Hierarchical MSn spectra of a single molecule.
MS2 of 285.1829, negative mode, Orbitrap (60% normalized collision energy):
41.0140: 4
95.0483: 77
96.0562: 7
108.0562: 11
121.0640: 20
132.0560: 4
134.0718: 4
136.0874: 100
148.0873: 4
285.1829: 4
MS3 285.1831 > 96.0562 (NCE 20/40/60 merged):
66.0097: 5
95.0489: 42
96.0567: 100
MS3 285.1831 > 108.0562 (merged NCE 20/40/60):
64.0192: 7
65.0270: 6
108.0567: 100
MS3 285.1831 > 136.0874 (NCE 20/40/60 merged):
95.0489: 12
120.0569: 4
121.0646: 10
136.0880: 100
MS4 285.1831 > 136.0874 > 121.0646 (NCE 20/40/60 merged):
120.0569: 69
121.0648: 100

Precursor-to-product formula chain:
C15H21N6- -(C11H15N3)-> C4H6N3-
C15H21N6- -(C10H15N3)-> C5H6N3-
C15H21N6- -(C8H11N3)-> C7H10N3- -(CH3)-> C6H7N3-
adduct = [M-H]-
formula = C15H22N6
smiles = Cc1nc(C2CCCN(c3cc(C(C)C)ncn3)C2)n[nH]1
